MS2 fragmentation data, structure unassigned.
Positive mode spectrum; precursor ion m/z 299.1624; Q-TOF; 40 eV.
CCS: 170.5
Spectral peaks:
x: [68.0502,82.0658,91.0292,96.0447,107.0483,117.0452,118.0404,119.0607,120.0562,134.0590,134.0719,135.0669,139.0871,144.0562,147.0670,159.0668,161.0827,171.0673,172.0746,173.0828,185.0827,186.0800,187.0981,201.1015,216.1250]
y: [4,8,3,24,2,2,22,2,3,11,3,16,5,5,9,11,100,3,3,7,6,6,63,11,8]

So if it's [M+H]+, the molecule itself is 299.1624 - 1.0073 = 298.1551 Da.
Got 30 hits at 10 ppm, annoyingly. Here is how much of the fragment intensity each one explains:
C15H18N6O +3.1 ppm, 100%
C14H22N2O5 +7.6 ppm, 91%
C16H23FO4 -9.8 ppm, 76%
C15H18N6O is favoured by the fragmentation data (+3.1 ppm; RDBE 10).
Product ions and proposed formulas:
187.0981 C10H11N4+, loss of C5H8N2O
161.0827 C8H9N4+, loss of C7H10N2O
159.0668 C8H7N4+, loss of C7H12N2O
147.0670 C7H7N4+, loss of C8H12N2O
135.0669 C6H7N4+, loss of C9H12N2O
134.0590 C8H8NO+, loss of C7H11N5
118.0404 C6H4N3+, loss of C9H15N3O
96.0447 C5H6NO+, loss of C10H13N5
82.0658 C5H8N+, loss of C10H11N5O
Give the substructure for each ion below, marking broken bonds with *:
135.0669 *N(*)c1ccc(C#N)c(N)n1
118.0404 *c1ccc(C#N)c(N)n1
96.0447 *Cc1cc(C)no1
With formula C15H18N6O, the structure that explains the spectrum is Cc1cc(CN2CCN(c3ccc(C#N)c(N)n3)CC2)on1.
